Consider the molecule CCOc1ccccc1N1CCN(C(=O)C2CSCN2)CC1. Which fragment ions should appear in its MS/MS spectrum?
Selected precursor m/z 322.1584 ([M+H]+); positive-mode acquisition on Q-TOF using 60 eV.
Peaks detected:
mz,intensity
88.022,999
90.038,256
91.055,90
106.066,68
118.066,128
120.045,429
122.061,73
131.061,77
132.045,78
134.061,370
135.068,197
136.077,337
146.060,58
148.077,119
157.076,67
160.077,92
162.092,93
164.108,79
175.088,145
203.119,98
CCS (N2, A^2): 178.7
